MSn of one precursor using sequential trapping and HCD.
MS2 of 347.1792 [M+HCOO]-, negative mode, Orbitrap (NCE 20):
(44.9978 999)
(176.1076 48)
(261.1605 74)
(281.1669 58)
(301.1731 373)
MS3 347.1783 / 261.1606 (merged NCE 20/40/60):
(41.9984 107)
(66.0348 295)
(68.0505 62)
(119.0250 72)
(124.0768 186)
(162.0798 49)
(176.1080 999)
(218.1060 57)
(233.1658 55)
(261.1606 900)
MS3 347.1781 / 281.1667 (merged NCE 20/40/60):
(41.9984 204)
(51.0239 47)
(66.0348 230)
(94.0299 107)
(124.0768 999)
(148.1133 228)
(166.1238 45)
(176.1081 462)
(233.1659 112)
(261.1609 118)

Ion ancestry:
C16H25F2N2O4-, minus CH4F2O2 gives C15H21N2O2-
C16H25F2N2O4-, minus CH3FO2 gives C15H22FN2O2-
Empirical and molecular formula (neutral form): C15H24F2N2O2
Report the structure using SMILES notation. C(C)(C)NC(=O)C1CCCC(NC(=O)C2C(C)C2(F)F)C1
